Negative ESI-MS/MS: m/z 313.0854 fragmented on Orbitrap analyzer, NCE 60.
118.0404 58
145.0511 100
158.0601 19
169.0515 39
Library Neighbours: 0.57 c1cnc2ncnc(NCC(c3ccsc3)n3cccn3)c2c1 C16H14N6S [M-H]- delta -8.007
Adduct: [M-H]-
Candidate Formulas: C16H15ClN4O (-2.4 ppm), C9H14F4N6S (-3.2 ppm), C9H11F5N6O (+3.9 ppm), C13H24ClFOS2 (-4.6 ppm); 33 CHNOPSFCl formulas within 5 ppm
Formula: C16H15ClN4O
Rdbe: 11
Groups: methoxy, benzene ring, pyridine, pyrimidine, aryl chloride
Smiles: COC(CNc1ncnc2ncccc12)c1ccccc1Cl
